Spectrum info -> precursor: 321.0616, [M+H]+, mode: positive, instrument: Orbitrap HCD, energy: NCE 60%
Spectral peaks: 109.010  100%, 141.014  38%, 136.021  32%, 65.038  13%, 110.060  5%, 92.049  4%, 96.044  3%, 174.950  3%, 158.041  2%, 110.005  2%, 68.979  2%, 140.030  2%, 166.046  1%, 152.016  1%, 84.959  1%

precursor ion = C14H11F2N4OS+
fragments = 141.014 C7H3F2O+
formula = C14H10F2N4OS
smiles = O=C(NCc1cn(-c2ccsc2)nn1)c1c(F)cccc1F
